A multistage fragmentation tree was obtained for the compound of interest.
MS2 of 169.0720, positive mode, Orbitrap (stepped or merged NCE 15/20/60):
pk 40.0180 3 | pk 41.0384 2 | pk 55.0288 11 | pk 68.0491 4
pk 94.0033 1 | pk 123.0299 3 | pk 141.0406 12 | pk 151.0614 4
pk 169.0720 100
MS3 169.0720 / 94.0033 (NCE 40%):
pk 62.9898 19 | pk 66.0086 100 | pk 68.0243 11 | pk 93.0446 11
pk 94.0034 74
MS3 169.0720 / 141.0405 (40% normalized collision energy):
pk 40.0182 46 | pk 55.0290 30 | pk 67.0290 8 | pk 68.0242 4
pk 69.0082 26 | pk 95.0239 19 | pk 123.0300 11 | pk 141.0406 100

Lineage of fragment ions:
C6H9N4O2+, minus C3H9NO gives C3N3O+
C6H9N4O2+, minus C2H4 gives C4H5N4O2+
{"adduct": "[M+H]+", "formula": "C6H8N4O2", "smiles": "N1C(C(=O)O)=NC2=NCCCN12"}
